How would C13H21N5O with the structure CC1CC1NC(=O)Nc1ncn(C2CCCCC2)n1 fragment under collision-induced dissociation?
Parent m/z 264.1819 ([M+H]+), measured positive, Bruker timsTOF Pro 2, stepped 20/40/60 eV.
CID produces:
ProductMz,Int.,ion
111.031,100,C3H3N4O+
72.081,66,C4H10N+
264.182,58,C13H22N5O+
193.109,52,C9H13N4O+
182.104,43,C7H12N5O+
85.051,30,C2H5N4+
140.057,5,C4H6N5O+
83.086,5,C6H11+
CCS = 167.1
